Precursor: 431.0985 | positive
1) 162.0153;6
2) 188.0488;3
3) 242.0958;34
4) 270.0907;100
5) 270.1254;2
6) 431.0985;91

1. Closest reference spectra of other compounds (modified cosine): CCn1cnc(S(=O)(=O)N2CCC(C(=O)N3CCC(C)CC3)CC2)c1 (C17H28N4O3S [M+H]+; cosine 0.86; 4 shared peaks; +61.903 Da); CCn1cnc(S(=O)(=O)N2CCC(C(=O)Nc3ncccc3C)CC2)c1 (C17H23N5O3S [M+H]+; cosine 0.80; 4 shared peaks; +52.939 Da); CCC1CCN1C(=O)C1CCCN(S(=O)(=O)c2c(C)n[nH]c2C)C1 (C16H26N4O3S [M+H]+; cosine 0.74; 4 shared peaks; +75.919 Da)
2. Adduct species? [M+H]+
3. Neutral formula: C15H22N6O3S3
4. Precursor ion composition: C15H23N6O3S3+
5. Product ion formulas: 270.0907 C11H16N3O3S+, 242.0958 C10H16N3O2S+, 162.0153 C4H8N3S2+
6. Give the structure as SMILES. CCSc1nnc(NC(=O)C2CCN(S(=O)(=O)c3cn(CC)cn3)CC2)s1
7. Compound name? 1-[(1-ETHYL-1H-IMIDAZOL-4-YL)SULFONYL]-N-[5-(ETHYLSULFANYL)-1,3,4-THIADIAZOL-2-YL]PIPERIDINE-4-CARBOXAMIDE
8. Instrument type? Orbitrap ID-X
9. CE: NCE 20
